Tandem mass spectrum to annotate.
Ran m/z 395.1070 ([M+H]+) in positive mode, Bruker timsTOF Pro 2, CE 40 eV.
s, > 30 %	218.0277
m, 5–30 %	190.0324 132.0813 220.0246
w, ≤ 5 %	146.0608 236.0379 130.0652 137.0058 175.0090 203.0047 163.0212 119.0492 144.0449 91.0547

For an [M+H]+ ion, the uncharged species has mass 395.1070 - 1.0073 = 394.0997 Da.
Elemental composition C21H18N2O4S (+2.5 ppm, RDBE 14), picked from 190 formulas within 10 ppm.
Fragment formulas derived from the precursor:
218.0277 C11H8NO2S+, loss of C10H11NO2
190.0324 C10H8NOS+, loss of C11H11NO3
146.0608 C9H8NO+, loss of C12H11NO3S
132.0813 C9H10N+, loss of C12H9NO4S
130.0652 C9H8N+, loss of C12H11NO4S
Our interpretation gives 2-[2-(2-methoxyphenyl)-1,3-thiazole-4-carbonyl]-1,2,3,4-tetrahydroisoquinoline-3-carboxylic acid (C21H18N2O4S): COc1ccccc1-c1nc(C(=O)N2Cc3ccccc3CC2C(=O)O)cs1
